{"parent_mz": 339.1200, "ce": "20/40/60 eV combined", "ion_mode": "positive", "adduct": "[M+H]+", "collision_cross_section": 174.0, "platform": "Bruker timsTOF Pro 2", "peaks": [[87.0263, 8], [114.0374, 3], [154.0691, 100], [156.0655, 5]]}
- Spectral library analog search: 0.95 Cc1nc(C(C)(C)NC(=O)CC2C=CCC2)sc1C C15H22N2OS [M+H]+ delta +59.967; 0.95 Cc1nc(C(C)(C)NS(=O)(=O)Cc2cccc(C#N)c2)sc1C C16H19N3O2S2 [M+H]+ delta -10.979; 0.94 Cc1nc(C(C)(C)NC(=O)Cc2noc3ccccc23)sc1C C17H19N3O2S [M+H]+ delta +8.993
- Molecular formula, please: C16H22N2O2S2
- Composition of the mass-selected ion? C16H23N2O2S2+
- Which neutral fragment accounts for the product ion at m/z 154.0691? C8H11NO2S
- Groups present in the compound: sulfonamide, benzene ring, thiazole
- Enter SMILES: n1c(C(C)(C)NS(=O)(=O)CCc2ccccc2)sc(C)c1C
